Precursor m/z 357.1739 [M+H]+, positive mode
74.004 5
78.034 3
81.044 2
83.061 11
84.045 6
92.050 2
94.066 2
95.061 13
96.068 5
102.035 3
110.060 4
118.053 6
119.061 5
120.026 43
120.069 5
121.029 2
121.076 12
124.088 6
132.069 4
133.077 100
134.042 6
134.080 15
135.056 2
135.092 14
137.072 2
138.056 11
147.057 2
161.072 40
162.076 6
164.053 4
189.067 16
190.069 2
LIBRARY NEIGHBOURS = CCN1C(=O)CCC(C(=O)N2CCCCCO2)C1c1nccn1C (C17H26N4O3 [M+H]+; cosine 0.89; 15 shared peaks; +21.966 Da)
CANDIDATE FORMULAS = C13H23F3N4O4 (-1.4 ppm), C16H22F2N4O3 (+1.8 ppm), C16H25FN4O2S (-4.5 ppm), C14H30ClN2O4P (+9.7 ppm); 60 CHNOPSFCl formulas within 10 ppm
FORMULA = C16H22F2N4O3
SMILES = CN1C(=O)CCC(C(=O)N2CCOCC(F)(F)C2)C1c1nccn1C
INSTRUMENT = Bruker timsTOF Pro 2
COLLISION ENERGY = 60 eV
CCS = 173.0
